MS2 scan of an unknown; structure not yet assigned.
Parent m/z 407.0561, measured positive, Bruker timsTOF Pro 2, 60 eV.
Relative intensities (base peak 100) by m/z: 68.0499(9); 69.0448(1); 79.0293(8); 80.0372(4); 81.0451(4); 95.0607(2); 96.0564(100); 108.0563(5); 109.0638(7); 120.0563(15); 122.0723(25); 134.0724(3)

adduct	[M+H]+
formula	C15H14ClF3N4O2S
smiles	O=S(=O)(c1ccc(Cl)cc1C(F)(F)F)N1CCN(c2ncccn2)CC1
